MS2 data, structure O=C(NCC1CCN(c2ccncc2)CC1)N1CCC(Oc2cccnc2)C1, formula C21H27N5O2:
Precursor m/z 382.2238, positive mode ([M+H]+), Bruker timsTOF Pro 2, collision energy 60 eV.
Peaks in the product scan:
| m/z | rel. int. | ion |
|---|---|---|
| 107.0617 | 5 | C6H7N2+ |
| 108.0682 | 5 | C6H8N2+ |
| 120.0697 | 5 | C7H8N2+ |
| 133.0764 | 4 | C8H9N2+ |
| 147.0922 | 3 | C9H11N2+ |
| 161.1081 | 5 | C10H13N2+ |
| 175.1237 | 5 | C11H15N2+ |
| 218.1292 | 100 | C12H16N3O+ |
